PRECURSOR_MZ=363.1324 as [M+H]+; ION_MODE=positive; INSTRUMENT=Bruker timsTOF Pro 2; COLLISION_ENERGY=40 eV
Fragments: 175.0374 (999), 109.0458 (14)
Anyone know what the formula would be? C19H17F3N2O2
Any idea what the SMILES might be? CN(Cc1ccc(OC(F)(F)F)cc1)C(=O)NCC#Cc1ccccc1
